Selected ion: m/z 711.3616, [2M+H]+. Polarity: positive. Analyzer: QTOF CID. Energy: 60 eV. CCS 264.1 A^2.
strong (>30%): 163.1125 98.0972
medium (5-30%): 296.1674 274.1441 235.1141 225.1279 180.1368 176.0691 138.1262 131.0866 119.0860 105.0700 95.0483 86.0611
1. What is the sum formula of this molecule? C21H25NO4
2. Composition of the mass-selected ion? C42H51N2O8+
3. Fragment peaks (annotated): 274.1441 C16H20NO3+, 163.1125 C11H15O+, 131.0866 C10H11+, 98.0972 C6H12N+, 95.0483 C6H7O+
4. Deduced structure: Cc1ccc(C2CCCCCN2C(=O)CCc2ccc(C(=O)O)cc2)o1
